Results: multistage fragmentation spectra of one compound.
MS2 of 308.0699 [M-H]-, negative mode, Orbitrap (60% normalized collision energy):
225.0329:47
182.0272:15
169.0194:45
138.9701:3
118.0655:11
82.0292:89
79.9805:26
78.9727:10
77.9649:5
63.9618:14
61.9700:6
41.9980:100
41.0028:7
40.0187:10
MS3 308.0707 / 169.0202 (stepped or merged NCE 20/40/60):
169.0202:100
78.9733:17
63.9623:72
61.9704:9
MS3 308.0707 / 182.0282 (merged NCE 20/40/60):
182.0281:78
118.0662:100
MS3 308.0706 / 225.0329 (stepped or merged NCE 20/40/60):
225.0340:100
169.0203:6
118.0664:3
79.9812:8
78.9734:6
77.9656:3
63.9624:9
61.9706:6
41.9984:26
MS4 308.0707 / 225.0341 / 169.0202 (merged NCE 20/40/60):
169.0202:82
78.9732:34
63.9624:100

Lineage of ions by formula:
C13H14N3O4S-, minus C6H7N2O2 gives C7H7NO2S-
C13H14N3O4S-, minus C5H6N2O2 gives C8H8NO2S-
C13H14N3O4S-, minus C4H5NO gives C9H9N2O3S-, minus C2H2NO gives C7H7NO2S-
formula: C13H15N3O4S
smiles: NS(=O)(=O)c1ccc(CCNC(=O)c2cc(C)on2)cc1
